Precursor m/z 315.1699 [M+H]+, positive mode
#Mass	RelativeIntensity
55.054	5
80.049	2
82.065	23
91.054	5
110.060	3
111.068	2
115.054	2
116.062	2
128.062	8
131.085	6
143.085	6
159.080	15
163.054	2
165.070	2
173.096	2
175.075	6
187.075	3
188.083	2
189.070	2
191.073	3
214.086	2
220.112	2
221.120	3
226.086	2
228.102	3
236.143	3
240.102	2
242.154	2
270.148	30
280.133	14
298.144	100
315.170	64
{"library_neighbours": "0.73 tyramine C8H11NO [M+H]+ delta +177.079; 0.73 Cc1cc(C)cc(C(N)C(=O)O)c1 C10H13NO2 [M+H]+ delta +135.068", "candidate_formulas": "C15H26ClF3O (+0.6 ppm), C16H24F2N2S (-0.6 ppm), C18H22N2O3 (-1.3 ppm), C10H24ClFN6O2 (-2.2 ppm), C11H19FN8O2 (+3.6 ppm); 18 CHNOPSFCl formulas within 5 ppm", "formula": "C18H22N2O3", "fragments": "298.144 C18H20NO3+, 280.133 C18H18NO2+, 270.148 C17H20NO2+, 159.080 C11H11O+, 82.065 C5H8N+", "smiles": "Cc1ccc2c(CN3CCC(C(N)=O)CC3)cc(=O)oc2c1C", "name": "1-[(7,8-dimethyl-2-oxochromen-4-yl)methyl]piperidine-4-carboxamide", "instrument": "Orbitrap ID-X, MSn scans merged into one pseudo-MS2", "collision_energy": "NCE 20/30/40/60 merged"}
